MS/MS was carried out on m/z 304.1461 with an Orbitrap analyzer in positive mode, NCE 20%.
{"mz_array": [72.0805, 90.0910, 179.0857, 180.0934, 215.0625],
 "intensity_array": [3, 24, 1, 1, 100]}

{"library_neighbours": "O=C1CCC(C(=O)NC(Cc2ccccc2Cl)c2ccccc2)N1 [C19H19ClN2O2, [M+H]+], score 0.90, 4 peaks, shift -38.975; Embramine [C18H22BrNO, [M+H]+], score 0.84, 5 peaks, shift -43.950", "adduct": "[M+H]+", "neutral_mass": "303.1390", "formula": "C18H22ClNO", "precursor_ion": "C18H23ClNO+", "fragments": "215.0625 C14H12Cl+; 90.0910 C4H12NO+; 72.0805 C4H10N+", "class": "Benzene and substituted derivatives / Diphenylmethanes", "groups": "tertiary amine; benzene ring; aryl chloride", "smiles": "CN(C)CCOC(C)(c1ccccc1)c1ccc(Cl)cc1", "name": "Chlorphenoxamine"}
